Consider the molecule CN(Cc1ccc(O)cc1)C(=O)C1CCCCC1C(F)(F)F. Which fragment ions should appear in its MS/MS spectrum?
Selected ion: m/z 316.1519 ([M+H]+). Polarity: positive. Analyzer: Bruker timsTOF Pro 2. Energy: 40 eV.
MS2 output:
strong (>30%): 107.049 [C7H7O+]
medium (5-30%): 190.105 [C9H14F2NO+] 77.039 [C6H5+]
weak (<5%): 210.110 [C9H15F3NO+] 122.097 170.098
Ion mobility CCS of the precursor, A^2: 165.9
